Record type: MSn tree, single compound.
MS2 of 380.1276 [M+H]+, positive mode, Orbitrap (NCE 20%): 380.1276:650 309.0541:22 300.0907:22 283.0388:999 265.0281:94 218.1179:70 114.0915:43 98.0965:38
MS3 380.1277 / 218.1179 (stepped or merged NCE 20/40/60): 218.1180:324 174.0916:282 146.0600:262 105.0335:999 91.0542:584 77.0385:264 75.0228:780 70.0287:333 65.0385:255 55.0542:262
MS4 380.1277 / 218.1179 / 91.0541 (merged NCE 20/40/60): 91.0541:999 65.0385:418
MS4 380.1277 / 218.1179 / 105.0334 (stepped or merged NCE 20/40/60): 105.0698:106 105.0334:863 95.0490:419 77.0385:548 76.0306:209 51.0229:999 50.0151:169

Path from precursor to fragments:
C17H22N3O5S+, minus C4H6N2O3S gives C13H16NO2+, minus C6H11NO gives C7H5O+
FORMULA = C17H21N3O5S
SMILES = Cc1cc(NS(=O)(=O)c2cccc(C(=O)N3CCOCC(C)C3)c2)no1
